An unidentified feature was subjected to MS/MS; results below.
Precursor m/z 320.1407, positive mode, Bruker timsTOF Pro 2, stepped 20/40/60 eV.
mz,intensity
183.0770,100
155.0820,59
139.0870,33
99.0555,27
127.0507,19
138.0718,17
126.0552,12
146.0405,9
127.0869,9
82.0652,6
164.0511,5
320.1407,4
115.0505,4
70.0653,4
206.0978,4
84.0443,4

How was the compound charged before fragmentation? [M+H]+. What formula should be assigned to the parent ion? C16H19FN3O3+. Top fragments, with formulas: 183.0770 C8H11N2O3+, 155.0820 C7H11N2O2+, 146.0405 C9H5FN+, 139.0870 C7H11N2O+, 138.0718 C8H9FN+, 127.0507 C5H7N2O2+, 126.0552 C6H8NO2+, 99.0555 C4H7N2O+. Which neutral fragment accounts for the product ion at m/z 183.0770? C8H8FN. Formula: C16H18FN3O3. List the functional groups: amide, imide, urea, benzene ring, aryl fluoride. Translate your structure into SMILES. CN1CC(=O)N(CCCC(=O)N2CCc3cccc(F)c32)C1=O.
